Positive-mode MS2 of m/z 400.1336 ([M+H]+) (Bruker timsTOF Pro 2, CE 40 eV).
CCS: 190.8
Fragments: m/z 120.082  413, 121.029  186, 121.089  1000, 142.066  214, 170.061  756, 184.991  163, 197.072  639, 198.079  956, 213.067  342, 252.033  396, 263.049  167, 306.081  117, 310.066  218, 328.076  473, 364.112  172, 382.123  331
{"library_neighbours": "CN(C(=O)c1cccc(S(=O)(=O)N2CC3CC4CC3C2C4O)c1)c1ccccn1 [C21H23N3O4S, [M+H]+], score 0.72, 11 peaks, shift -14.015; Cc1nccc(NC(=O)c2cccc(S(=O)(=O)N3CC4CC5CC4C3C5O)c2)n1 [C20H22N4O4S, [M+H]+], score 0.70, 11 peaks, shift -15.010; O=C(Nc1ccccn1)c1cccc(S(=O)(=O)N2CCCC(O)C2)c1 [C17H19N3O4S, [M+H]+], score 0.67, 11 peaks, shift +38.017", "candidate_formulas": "C16H28F2NO2PS2 (-1.0 ppm), C20H21N3O4S (+2.6 ppm), C10H22ClF4N7OS (+8.0 ppm), C10H16F3N9O5 (+9.2 ppm); 150 CHNOPSFCl formulas within 10 ppm", "formula": "C20H21N3O4S", "fragments": "382.123 C20H20N3O3S+, 364.112 C20H18N3O2S+, 328.076 C16H14N3O3S+, 310.066 C16H12N3O2S+, 306.081 C15H16NO4S+, 197.072 C12H9N2O+, 121.089 C8H11N+, 120.082 C8H10N+", "rdbe": "12", "smiles": "O=C(Nc1ccccn1)c1cccc(S(=O)(=O)N2CC3CC4CC3C2C4O)c1", "name": "3-({2-hydroxy-4-azatricyclo[4.2.1.0,3,7]nonan-4-yl}sulfonyl)-N-(pyridin-2-yl)benzamide"}
